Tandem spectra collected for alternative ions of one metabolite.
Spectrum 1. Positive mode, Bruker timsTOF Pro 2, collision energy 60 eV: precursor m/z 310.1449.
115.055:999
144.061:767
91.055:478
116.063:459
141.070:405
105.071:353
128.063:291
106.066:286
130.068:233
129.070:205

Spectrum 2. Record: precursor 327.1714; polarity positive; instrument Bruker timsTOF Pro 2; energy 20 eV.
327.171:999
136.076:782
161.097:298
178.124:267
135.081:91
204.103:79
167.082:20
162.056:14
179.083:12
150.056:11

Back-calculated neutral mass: 309.1376 from 310.1449 as [M+H]+; 309.1376 from 327.1714 as [M+NH4]+.
formula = C19H19NO3
fragments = from the [M+NH4]+ precursor, 204.103 C12H14NO2+, 161.097 C11H13O+, 136.076 C8H10NO+
smiles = Cc1ccccc1C1CC1C(=O)Nc1cccc(CC(=O)O)c1
